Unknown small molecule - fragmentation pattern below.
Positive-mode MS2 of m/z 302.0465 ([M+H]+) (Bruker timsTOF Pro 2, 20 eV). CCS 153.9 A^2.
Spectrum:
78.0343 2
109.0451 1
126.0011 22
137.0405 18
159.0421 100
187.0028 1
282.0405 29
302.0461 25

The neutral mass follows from [M+H]+ as 302.0465 - 1.0073 = 301.0392 Da.
Mass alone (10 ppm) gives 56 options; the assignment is C13H10F3NO2S, error +2.6 ppm, RDBE 8.
Product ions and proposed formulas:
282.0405 C13H10F2NO2S+, loss of hydrogen fluoride (FH)
159.0421 C8H6F3+, loss of C5H5NO2S
126.0011 C5H4NOS+, loss of C8H7F3O
Give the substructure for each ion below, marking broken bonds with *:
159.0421 *Cc1ccccc1C(F)(F)F
Result: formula C13H10F3NO2S, SMILES O=S(=O)(Cc1ccccc1C(F)(F)F)c1ccccn1
